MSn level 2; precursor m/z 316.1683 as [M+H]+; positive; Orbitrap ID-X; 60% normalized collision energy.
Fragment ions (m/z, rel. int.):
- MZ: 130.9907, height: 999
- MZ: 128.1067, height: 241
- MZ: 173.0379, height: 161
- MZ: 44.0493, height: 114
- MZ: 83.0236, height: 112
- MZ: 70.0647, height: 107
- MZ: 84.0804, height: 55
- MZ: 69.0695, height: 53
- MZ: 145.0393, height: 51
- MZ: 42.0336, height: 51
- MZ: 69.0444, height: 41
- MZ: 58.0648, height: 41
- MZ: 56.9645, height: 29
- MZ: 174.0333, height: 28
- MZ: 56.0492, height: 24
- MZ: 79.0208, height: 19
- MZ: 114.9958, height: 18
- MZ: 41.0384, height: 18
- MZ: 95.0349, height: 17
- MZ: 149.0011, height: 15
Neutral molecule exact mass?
315.1617
The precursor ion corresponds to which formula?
C14H26N3O3S+
Fragment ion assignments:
173.0379 C6H9N2O2S+, 130.9907 C3H3N2O2S+, 128.1067 C7H14NO+
Annotate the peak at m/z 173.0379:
C6H9N2O2S+
The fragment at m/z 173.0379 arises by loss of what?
C8H17NO
Top-ranked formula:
C14H25N3O3S
What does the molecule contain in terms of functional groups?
sulfonamide, pyrazole
Candidate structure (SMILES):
CC(C)C1CN(S(=O)(=O)c2cnn(C(C)C)c2)CCCO1
